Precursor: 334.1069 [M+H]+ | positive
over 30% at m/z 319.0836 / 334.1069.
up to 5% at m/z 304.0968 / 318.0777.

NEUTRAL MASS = 333.1001
CANDIDATE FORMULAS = C20H15NO4 (-1.5 ppm), C12H20Cl2F3N3 (+3.0 ppm), C13H20FN3O2S2 (+4.6 ppm); 37 CHNOPSFCl formulas within 5 ppm
FORMULA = C20H15NO4
FRAGMENTS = 319.0836 C19H13NO4+, 304.0968 C19H14NO3+
NEUTRAL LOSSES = CH3 (a methyl radical) to 319.0836, CH2O (formaldehyde) to 304.0968
NP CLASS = Alkaloids; Tyrosine alkaloids; Isoquinoline alkaloids
GROUPS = aniline nitrogen; benzene ring
NAME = Dihydrosanguinarine
SMILES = C1Oc2ccc3c(c2O1)CN(C)c1c-3ccc2cc3c(cc12)OCO3
MAIN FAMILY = Papaveraceae
INSTRUMENT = Orbitrap ID-X
COLLISION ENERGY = 20% (normalized)
